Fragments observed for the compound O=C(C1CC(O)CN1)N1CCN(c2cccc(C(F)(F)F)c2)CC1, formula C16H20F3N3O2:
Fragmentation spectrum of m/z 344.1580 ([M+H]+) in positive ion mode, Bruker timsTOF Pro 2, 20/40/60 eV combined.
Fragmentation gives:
<peaks>
(68.050 28%)
(86.060 100%)
(188.069 13%)
(231.111 42%)
(326.148 2%)
(344.159 69%)
</peaks>
CCS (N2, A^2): 177.9
